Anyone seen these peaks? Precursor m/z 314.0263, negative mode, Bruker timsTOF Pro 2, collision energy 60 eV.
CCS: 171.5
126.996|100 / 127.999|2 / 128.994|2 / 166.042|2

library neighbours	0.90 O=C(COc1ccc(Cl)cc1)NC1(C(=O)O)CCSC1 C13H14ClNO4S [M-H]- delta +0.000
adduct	[M-H]-
candidate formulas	C13H14ClNO4S (+1.2 ppm), C6H9Cl2F2N9 (+3.1 ppm), C8H8F3N3O7 (+6.8 ppm); 76 CHNOPSFCl formulas within 10 ppm
formula	C13H14ClNO4S
fragments	126.996 C6H4ClO-
smiles	O=C(COc1ccccc1Cl)NC1(C(=O)O)CCSC1
name	3-[2-(2-chlorophenoxy)acetamido]thiolane-3-carboxylic acid
